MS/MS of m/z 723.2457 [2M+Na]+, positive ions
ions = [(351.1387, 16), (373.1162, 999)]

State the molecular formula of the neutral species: C17H19FN2O5. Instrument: Bruker timsTOF Pro 2. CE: 20 eV. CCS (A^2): 254.6.
